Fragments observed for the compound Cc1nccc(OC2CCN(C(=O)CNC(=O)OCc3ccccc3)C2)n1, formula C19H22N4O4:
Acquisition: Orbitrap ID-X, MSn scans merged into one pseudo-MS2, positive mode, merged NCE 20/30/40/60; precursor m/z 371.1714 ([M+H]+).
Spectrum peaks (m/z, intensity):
M/Z	rel. int.
42.0339	0.07
65.0385	0.46
70.0286	0.07
70.0648	0.27
91.0540	1.00
111.0550	0.14
120.0805	0.09
190.0862	0.11
201.1022	0.19
217.1337	0.08
327.1816	0.21
371.1713	0.09
